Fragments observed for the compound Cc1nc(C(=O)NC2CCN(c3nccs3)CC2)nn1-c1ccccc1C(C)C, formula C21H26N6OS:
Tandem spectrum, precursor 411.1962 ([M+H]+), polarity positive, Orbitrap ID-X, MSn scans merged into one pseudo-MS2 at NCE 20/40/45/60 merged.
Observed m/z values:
dominant (above 30% of base peak):
58.9950 / 113.0167 [C4H5N2S+] / 167.0637 [C8H11N2S+]
intermediate (5-30%):
57.9871 / 86.0058 [C3H4NS+] / 91.0541 [C7H7+] / 99.0136 / 112.0215 [C5H6NS+] / 139.0323 [C6H7N2S+] / 158.0963 / 246.1238 / 411.1960 [C21H27N6OS+]
